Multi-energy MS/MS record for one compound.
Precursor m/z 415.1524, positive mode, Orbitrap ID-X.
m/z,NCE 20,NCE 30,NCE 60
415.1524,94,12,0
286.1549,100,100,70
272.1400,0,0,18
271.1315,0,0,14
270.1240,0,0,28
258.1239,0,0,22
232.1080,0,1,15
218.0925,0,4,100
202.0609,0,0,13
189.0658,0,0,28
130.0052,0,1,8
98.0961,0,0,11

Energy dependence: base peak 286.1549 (C16H20N3O2+) at low CE -> 218.0925 (C11H12N3O2+) at high CE.
1. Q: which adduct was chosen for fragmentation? [M+H]+
2. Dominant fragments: 286.1549 C16H20N3O2+, 272.1400 C15H18N3O2+, 270.1240 C15H16N3O2+, 258.1239 C14H16N3O2+, 232.1080 C12H14N3O2+, 218.0925 C11H12N3O2+, 202.0609 C10H8N3O2+, 189.0658 C10H9N2O2+
3. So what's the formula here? C21H23ClN4O3
4. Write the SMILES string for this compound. COc1cc2ncnc(N3CCC(COc4ccncc4Cl)CC3)c2cc1OC
5. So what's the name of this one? 4-(4-{[(3-chloropyridin-4-yl)oxy]methyl}piperidin-1-yl)-6,7-dimethoxyquinazoline
